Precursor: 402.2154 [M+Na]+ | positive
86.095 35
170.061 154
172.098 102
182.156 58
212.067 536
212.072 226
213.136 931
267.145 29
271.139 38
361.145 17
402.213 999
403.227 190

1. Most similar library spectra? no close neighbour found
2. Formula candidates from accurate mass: C23H29N3O2 (+0.5 ppm), C16H29N9S (-1.3 ppm), C13H30FN9OS (-4.3 ppm), C16H34FN5S2 (+5.8 ppm); 34 CHNOPSFCl formulas within 10 ppm
3. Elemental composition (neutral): C23H29N3O2
4. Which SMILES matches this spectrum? CCCN(C(=O)CCNC(=O)Cc1ccccc1)C1CCCc2cccnc21
5. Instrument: Bruker timsTOF Pro 2
6. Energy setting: 40 eV
7. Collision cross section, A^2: 193.2
